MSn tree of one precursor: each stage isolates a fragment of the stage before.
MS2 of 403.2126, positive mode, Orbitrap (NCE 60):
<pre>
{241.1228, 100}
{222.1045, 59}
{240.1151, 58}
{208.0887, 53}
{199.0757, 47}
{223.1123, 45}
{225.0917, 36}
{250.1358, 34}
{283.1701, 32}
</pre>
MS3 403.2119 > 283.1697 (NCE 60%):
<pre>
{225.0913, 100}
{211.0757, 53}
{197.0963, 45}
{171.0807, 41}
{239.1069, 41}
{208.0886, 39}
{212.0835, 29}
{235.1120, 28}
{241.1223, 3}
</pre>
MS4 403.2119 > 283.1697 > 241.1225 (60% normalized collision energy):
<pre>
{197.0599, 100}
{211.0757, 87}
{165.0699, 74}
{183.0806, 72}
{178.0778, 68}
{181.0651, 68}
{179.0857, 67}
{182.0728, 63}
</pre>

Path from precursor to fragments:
C23H31O6+ -(C4H8O4)-> C19H23O2+ -(C3H6)-> C16H17O2+
Adduct	[M+H-H2O]+
Formula	C23H32O7
Class	Prenol lipids / Diterpenoids
Smiles	COC(=O)C1(C)CCC(O)C2(C)c3c(O)cc(C(C)C)cc3C(O)C(OC(C)=O)C12
